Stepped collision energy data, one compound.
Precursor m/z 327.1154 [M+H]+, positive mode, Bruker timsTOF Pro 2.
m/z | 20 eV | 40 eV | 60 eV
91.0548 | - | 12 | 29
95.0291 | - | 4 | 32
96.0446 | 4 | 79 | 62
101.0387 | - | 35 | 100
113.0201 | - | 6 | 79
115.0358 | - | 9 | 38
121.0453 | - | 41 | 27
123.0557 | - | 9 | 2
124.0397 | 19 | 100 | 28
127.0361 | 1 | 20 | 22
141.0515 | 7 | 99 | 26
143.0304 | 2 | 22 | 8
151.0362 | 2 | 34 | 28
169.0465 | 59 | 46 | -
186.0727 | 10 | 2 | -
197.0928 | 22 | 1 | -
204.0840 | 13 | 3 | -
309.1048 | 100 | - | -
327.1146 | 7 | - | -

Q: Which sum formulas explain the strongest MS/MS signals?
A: 309.1048 C15H15F2N2O3+, 204.0840 C9H12F2NO2+, 186.0727 C9H10F2NO+, 169.0465 C9H7F2O+, 151.0362 C9H5F2+, 143.0304 C7H5F2O+, 141.0515 C8H7F2+, 127.0361 C7H5F2+
Q: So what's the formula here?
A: C15H16F2N2O4
Q: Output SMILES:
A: Cc1cc(CC(=O)NCC(O)COc2ccc(F)c(F)c2)no1
Q: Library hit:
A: N-[3-(3,4-difluorophenoxy)-2-hydroxypropyl]-2-(5-methyl-1,2-oxazol-3-yl)acetamide
